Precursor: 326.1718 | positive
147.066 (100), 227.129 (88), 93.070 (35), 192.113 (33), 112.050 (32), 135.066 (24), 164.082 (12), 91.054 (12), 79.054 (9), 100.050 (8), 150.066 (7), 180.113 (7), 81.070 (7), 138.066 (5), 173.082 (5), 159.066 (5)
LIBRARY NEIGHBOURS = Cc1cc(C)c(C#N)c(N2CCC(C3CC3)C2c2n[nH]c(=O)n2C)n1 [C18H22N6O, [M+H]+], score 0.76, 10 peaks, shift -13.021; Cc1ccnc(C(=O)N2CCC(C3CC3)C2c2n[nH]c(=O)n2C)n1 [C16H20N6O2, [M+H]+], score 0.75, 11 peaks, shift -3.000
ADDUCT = [M+H]+
NEUTRAL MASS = 325.1651
FORMULA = C16H19N7O
SMILES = Cn1c(C2C(C3CC3)CCN2c2ncnn3cccc23)n[nH]c1=O
INSTRUMENT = Orbitrap ID-X
COLLISION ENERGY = NCE 45
